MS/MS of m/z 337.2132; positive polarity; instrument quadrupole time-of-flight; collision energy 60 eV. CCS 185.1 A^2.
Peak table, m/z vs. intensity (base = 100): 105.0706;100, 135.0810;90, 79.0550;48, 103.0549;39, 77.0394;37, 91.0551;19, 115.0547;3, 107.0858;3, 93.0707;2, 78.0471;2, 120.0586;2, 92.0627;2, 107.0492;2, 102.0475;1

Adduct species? [M+H]+
Formula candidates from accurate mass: C18H34ClFS (+1.6 ppm), C18H28N2O4 (+3.0 ppm), C12H29N6O3P (+6.1 ppm), C17H31F2O2P (+8.8 ppm); 25 CHNOPSFCl formulas within 10 ppm
Best-fit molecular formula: C18H28N2O4
Substructures: amide; alcohol; methoxy; tertiary amine; benzene ring; piperidine
Propose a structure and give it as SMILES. C1(O)(CC(N)=O)CCCN(Cc2ccc(OC)c(COCC)c2)C1
